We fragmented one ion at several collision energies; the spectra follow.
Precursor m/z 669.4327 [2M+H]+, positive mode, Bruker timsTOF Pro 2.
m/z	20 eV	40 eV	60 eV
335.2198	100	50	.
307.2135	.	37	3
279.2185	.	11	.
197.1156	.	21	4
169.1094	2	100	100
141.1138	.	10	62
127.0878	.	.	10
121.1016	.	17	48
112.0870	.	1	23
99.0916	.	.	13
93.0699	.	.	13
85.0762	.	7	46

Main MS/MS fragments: 335.2198 C16H27N6O2+; 197.1156 C7H13N6O+; 127.0878 C6H11N2O+; 121.1016 C9H13+; 99.0916 C5H11N2+; 93.0699 C7H9+; 85.0762 C4H9N2+. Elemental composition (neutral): C16H26N6O2. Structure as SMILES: O=C(CCC1CCCCC1)N1CCN(C(=O)Cn2cnnn2)CC1.
